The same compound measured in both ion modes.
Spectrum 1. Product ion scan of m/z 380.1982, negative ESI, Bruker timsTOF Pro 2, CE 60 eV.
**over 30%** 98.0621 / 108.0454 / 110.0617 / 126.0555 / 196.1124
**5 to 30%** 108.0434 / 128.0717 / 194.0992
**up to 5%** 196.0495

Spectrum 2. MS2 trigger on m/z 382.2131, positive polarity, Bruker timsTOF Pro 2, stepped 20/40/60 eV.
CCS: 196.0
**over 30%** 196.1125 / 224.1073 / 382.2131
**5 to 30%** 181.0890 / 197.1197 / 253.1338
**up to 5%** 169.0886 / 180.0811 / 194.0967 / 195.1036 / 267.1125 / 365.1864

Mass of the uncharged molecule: 381.2055 from 380.1982 as [M-H]-, 381.2058 from 382.2131 as [M+H]+.
Chemical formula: C22H27N3O3
What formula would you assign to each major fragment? from the [M-H]- precursor, 196.1124 C14H14N-; 126.0555 C6H8NO2-; 110.0617 C6H8NO-; 108.0454 C6H6NO-; 98.0621 C5H8NO-
Annotation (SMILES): c12nc3ccc(C)cc3c(C(=O)NCC3(C(N)=O)CCOCC3)c1CCCC2
Common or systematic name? N-[(4-carbamoyloxan-4-yl)methyl]-7-methyl-1,2,3,4-tetrahydroacridine-9-carboxamide
